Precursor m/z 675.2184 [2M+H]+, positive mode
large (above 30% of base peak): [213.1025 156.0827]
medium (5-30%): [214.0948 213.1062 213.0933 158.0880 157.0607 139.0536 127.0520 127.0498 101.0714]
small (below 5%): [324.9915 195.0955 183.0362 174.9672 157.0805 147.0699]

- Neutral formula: C13H15F4N3O3
- Identify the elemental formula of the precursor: C26H31F8N6O6+
- Formula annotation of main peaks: 157.0607 C6H9N2O3+; 127.0498 C5H7N2O2+; 101.0714 C4H9N2O+
- Name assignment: 2-({[2-(4-fluorophenoxy)ethyl]carbamoyl}amino)-N-(2,2,2-trifluoroethyl)acetamide
- Write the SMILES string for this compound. c1(F)ccc(OCCNC(=O)NCC(=O)NCC(F)(F)F)cc1
- Instrument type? Bruker timsTOF Pro 2
- Collision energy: 60 eV
- Collision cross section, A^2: 236.5
